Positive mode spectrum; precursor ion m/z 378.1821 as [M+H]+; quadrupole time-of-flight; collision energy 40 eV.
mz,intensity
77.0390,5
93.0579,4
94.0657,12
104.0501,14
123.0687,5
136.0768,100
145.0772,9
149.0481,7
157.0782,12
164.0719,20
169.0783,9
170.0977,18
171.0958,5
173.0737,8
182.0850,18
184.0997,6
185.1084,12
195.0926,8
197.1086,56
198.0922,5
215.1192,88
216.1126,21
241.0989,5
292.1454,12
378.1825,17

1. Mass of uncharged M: 377.1739
2. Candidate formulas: C22H23N3O3 (+2.3 ppm), C17H29FNO5P (-5.1 ppm), C14H30F2NO6P (-8.1 ppm), C20H22F3N3O (+8.8 ppm); 73 CHNOPSFCl formulas within 10 ppm
3. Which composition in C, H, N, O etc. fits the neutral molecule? C22H23N3O3
4. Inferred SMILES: C1COC(c2cnn(-c3ccccc3)c2)C1C(=O)Nc1ccc(OC)cc1C
